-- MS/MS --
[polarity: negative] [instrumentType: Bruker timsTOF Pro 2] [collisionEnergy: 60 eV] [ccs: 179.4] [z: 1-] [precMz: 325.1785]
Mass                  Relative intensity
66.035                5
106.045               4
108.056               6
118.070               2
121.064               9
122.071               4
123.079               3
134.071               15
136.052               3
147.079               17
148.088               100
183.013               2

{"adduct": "[M-H]-", "formula": "C17H22N6O", "groups": "secondary amine, nitrile", "smiles": "Cn1cc(CNCC2CCC(c3nc(C4CC4)n[nH]3)O2)cc1C#N"}
